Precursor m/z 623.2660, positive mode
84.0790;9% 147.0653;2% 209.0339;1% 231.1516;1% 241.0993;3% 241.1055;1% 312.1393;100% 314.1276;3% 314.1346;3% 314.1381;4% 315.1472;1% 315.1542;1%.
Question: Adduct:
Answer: [2M+H]+
Question: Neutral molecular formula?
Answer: C14H21N3O3S
Question: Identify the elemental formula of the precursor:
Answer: C28H43N6O6S2+
Question: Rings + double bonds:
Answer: 6
Question: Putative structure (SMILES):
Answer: O=C(CN(C)C1CC1)Nc1cc(S(N)(=O)=O)cc(C)c1C
Question: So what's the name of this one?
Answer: 2-[cyclopropyl(methyl)amino]-N-(2,3-dimethyl-5-sulfamoylphenyl)acetamide
Question: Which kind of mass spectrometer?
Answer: Bruker timsTOF Pro 2
Question: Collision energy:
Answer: 40 eV
Question: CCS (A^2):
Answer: 235.3
